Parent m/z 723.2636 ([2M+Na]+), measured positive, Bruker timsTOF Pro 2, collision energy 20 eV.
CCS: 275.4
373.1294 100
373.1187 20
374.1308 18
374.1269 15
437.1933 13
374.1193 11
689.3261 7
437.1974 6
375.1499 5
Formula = C19H18N4O3
